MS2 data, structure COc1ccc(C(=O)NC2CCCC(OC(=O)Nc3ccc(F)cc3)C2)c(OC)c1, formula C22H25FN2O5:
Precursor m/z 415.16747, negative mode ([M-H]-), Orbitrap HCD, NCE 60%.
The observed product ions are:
<mzs>41.99800 93.03381 121.02868 137.05988 140.07092 278.13870</mzs>
<intensities>100 5 3 3 12 11</intensities>
<ann>"CNO-" "C6H5O-" "C7H5O2-" "C8H9O2-" "C7H10NO2-" "C15H20NO4-"</ann>
